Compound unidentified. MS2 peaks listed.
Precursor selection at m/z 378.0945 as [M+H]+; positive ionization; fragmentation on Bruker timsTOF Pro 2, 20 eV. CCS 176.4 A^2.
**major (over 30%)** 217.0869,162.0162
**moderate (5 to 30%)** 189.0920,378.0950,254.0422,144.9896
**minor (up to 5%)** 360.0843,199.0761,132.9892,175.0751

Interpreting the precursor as [M+H]+ gives M = 378.0945 - 1.0073, i.e. 377.0872 Da.
Accurate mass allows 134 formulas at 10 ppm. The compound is C17H19N3O3S2 (+1.2 ppm, 10 rings plus double bonds).
How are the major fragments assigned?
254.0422 C10H12N3OS2+, loss of C7H8O2
217.0869 C13H13O3+, loss of C4H7N3S2
189.0920 C12H13O2+, loss of C5H7N3OS2
162.0162 C4H8N3S2+, loss of C13H12O3
144.9896 C4H5N2S2+, loss of C13H15NO3
Assign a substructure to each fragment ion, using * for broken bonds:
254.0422 *CCC1(*)CC1C(=O)NCc1nnc(SC)s1
217.0869 *C(=O)C1CC12CCOc1ccc(OC)cc12
189.0920 *C1CC12CCOc1ccc(OC)cc12
162.0162 *NCc1nnc(SC)s1
Hence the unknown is COc1ccc2c(c1)C1(CCO2)CC1C(=O)NCc1nnc(SC)s1, corresponding to C17H19N3O3S2.
